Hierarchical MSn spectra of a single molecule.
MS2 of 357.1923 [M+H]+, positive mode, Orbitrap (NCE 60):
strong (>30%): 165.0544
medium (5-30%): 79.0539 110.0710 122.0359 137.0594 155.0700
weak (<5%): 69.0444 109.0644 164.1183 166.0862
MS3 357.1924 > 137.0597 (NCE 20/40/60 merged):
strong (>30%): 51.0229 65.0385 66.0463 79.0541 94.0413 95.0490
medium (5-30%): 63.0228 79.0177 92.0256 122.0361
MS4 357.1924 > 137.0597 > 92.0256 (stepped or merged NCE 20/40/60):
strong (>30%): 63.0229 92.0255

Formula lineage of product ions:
C19H25N4O3+ -(C11H16N4O)-> C8H9O2+ -(C2H5O)-> C6H4O+
Question: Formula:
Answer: C19H24N4O3
Question: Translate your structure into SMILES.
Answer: COc1ccc(C(=O)N2CCC(Nc3ccnc(C)n3)CC2)cc1OC
